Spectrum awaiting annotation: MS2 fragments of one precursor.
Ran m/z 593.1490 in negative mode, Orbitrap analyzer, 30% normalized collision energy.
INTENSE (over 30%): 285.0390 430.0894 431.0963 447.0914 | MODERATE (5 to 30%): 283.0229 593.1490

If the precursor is [M-H]-, then M = 593.1490 + 1.0073 = 594.1563 Da.
5 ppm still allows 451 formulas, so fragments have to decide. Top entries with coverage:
C26H27N8O5PS 0.0 ppm, 100%
C34H33Cl2FO2S +0.1 ppm, 100%
C29H24F2N4O8 +0.1 ppm, 100%
C31H21F3N8S +0.1 ppm, 100%
C27H30O15 -3.7 ppm, 100%
Equal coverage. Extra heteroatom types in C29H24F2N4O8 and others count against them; C27H30O15 stands (-3.7 ppm, RDBE 13).
Taking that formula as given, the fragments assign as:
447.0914 C21H19O11-, loss of an anhydro-deoxyhexose (C6H10O4)
431.0963 C21H19O10-, loss of an anhydrohexose (C6H10O5)
430.0894 C21H18O10-, loss of C6H11O5
285.0390 C15H9O6-, loss of C12H20O9
283.0229 C15H7O6-, loss of C12H22O9
For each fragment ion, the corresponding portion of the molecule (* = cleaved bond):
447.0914 *Oc1cc(O)c2c(=O)c(OC3OC(CO)C(O)C(O)C3O)c(-c3ccc(O)cc3)oc2c1
285.0390 *Oc1cc(O)c2c(=O)c(O*)c(-c3ccc(O)cc3)oc2c1
283.0229 *Oc1cc(O)c2c(=O)c(O*)c(-c3ccc(O)cc3)oc2c1
Which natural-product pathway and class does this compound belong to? Shikimates and Phenylpropanoids > Flavonoids
Candidate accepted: CC1OC(Oc2cc(O)c3c(=O)c(OC4OC(CO)C(O)C(O)C4O)c(-c4ccc(O)cc4)oc3c2)C(O)C(O)C1O, C27H30O15.
